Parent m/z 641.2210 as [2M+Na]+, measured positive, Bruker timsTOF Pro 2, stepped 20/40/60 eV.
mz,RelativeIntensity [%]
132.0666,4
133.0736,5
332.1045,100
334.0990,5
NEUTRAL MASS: 309.1147
FORMULA: C14H19N3O3S
FRAGMENTS: 133.0736 C6H10N2Na+
RDBE: 7
SMILES: CCn1cc(S(=O)(=O)Nc2ccc(C)c(O)c2C)nc1C
